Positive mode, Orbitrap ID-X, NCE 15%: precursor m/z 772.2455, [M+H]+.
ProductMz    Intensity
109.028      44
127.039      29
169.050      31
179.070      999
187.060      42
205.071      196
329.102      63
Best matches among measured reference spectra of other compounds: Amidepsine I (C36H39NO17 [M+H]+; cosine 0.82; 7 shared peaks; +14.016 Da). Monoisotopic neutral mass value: 771.2374. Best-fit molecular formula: C37H41NO17. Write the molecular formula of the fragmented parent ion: C37H42NO17+. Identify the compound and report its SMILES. COc1cc(C)c(C(=O)Oc2cc(C)c(C(=O)Oc3cc(C)c(C(=O)NC(C)C(=O)O)c(O)c3)c(OC3OC(CO)C(O)C(O)C3OC(C)=O)c2)c(OC)c1. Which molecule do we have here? Amidepsine H.
